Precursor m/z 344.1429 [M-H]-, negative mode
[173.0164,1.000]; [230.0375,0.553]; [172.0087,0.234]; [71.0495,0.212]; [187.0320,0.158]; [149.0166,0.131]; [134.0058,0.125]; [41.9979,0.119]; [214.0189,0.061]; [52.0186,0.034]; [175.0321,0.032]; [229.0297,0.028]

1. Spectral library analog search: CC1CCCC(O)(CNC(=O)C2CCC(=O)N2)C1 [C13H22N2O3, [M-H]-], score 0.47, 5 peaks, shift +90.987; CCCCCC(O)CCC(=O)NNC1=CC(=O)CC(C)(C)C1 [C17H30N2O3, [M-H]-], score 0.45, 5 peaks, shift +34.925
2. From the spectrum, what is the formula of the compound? C18H23N3O2S
3. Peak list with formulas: 187.0320 C10H7N2S-, 173.0164 C9H5N2S-, 172.0087 C9H4N2S-, 134.0058 C7H4NS-, 71.0495 C4H7O-
4. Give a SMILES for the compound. C(CCC)OCCCN1CC(=O)C(c2nc3ccccc3s2)=C1N
5. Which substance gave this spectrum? (Chimeric precursor selection)
6. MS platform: Orbitrap ID-X
7. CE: NCE 60
